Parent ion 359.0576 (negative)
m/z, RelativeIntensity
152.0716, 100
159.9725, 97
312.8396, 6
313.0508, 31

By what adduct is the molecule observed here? [M+HCOO]-. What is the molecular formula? C14H16Cl2N2O2. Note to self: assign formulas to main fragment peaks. 313.0508 C14H15Cl2N2O2-; 159.9725 C6H4Cl2N-; 152.0716 C8H10NO2-. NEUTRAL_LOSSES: CH2O2 (formic acid from the adduct) to 313.0508. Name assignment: Lu AF21934. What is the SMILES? NC(=O)C1CCCCC1C(=O)Nc1ccc(Cl)c(Cl)c1. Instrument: Orbitrap ID-X. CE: NCE 20%.
